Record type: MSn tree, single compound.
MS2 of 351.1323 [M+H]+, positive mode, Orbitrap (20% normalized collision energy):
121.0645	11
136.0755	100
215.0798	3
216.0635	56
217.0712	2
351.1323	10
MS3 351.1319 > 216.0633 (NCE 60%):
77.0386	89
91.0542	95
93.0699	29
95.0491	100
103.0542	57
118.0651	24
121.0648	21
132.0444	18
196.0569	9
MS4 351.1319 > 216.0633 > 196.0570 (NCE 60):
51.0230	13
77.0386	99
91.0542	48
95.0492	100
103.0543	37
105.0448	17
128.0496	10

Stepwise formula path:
C18H18F3N2O2+ -(C8H9NO)-> C10H9F3NO+ -(FH)-> C10H8F2NO+
{"formula": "C18H17F3N2O2", "smiles": "C(=NN(C(=O)C(F)(F)F)c1ccc(C)cc1C)c1cccc(OC)c1"}
